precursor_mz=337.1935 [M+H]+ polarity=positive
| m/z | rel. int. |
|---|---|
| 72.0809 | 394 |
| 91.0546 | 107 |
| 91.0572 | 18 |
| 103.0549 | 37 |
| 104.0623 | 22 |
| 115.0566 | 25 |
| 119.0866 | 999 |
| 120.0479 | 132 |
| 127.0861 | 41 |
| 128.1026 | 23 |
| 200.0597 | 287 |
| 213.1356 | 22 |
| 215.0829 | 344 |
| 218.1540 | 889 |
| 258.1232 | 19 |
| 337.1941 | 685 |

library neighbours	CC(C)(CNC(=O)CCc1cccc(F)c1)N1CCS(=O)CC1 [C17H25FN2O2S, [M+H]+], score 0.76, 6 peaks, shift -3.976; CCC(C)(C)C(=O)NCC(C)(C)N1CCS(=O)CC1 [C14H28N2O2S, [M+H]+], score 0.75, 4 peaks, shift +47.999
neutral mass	336.1871
formula	C18H28N2O2S
fragments	218.1540 C14H20NO+, 119.0866 C9H11+, 72.0809 C4H10N+
diagnostic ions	91.0546 = benzyl/tropylium
rdbe	6
smiles	Cc1ccc(C)c(CC(=O)NCC(C)(C)N2CCS(=O)CC2)c1
name	2-(2,5-dimethylphenyl)-N-[2-methyl-2-(1-oxo-1lambda4-thiomorpholin-4-yl)propyl]acetamide
instrument	Bruker timsTOF Pro 2
collision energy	stepped 20/40/60 eV
ccs	179.3
